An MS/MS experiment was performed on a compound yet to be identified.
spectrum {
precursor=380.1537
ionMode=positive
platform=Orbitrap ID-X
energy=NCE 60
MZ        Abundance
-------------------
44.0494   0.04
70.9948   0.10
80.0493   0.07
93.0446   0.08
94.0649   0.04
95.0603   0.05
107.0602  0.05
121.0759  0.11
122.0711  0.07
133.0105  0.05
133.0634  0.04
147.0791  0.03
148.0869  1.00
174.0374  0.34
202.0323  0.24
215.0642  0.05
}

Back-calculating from [M+H]+, 380.1537 - 1.0073 yields a neutral mass of 379.1464 Da.
Of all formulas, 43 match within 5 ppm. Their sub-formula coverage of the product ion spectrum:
C20H21N5OS -0.7 ppm, 100%
C11H21N7O8 +3.3 ppm, 96%
C17H22FN5O2S -3.7 ppm, 100%
Result: C20H21N5OS (-0.7 ppm, RDBE 13). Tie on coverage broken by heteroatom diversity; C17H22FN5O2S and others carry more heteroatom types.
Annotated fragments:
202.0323 C11H8NOS+, loss of C9H14N4
174.0374 C10H8NS+, loss of C10H14N4O
148.0869 C8H10N3+, loss of C12H12N2OS
122.0711 C6H8N3+, loss of C14H14N2OS
121.0759 C7H9N2+, loss of C13H13N3OS
93.0446 C5H5N2+, loss of C15H17N3OS
80.0493 C5H6N+, loss of C15H16N4OS
Product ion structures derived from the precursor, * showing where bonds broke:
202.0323 *C(=O)c1sc(-c2ccccc2)nc1C
174.0374 *c1sc(-c2ccccc2)nc1C
148.0869 *C1CN(c2ccc(C)nn2)C1
93.0446 *c1ccc(C)nn1
We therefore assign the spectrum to Cc1ccc(N2CC(N(C)C(=O)c3sc(-c4ccccc4)nc3C)C2)nn1, a compound of formula C20H21N5OS.
